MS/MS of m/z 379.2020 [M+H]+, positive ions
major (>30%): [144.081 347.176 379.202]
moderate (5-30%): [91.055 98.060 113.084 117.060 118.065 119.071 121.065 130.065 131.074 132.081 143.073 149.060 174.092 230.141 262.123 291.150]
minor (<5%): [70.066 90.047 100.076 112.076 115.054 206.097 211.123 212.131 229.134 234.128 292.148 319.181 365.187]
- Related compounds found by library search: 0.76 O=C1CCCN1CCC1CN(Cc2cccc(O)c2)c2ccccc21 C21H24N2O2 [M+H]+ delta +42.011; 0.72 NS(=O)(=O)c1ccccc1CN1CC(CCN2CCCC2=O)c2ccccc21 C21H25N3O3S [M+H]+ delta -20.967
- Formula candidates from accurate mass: C23H26N2O3 (+1.0 ppm), C20H27FN2O4 (-2.0 ppm), C12H28F2N4O7 (+5.6 ppm); 63 CHNOPSFCl formulas within 10 ppm
- Write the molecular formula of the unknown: C23H26N2O3
- Loss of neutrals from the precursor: CH4O (methanol) to 347.176
- Identify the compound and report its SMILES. COC(=O)c1ccc(CN2CC(CCN3CCCC3=O)c3ccccc32)cc1
- MS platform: Bruker timsTOF Pro 2
- Which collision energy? stepped 20/40/60 eV
- CCS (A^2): 191.0
